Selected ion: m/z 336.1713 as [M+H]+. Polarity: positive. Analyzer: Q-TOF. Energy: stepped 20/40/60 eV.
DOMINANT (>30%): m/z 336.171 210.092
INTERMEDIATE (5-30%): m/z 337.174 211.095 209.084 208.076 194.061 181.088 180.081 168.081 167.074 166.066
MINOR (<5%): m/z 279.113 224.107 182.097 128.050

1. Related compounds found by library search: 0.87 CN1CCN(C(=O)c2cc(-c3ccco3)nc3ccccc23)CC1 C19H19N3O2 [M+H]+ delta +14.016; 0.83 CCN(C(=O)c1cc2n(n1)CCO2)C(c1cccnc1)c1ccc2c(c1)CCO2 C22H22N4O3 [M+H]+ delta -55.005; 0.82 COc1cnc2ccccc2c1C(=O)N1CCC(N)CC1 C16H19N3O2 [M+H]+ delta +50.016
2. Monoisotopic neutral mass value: 335.1634
3. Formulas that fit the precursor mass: C13H26F4NO2P (+0.9 ppm), C20H21N3O2 (+1.9 ppm), C14H23F2N3O4 (-4.9 ppm), C16H27ClFNO3 (-6.9 ppm), C18H20F3N3 (+9.2 ppm); 36 CHNOPSFCl formulas within 10 ppm
4. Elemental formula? C20H21N3O2
5. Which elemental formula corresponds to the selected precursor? C20H22N3O2+
6. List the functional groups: amide, tertiary amine, benzene ring, pyridine, piperazine, furan
7. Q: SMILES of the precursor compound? Cc1ccc(-c2cc(C(=O)N3CCN(C)CC3)c3ccccc3n2)o1
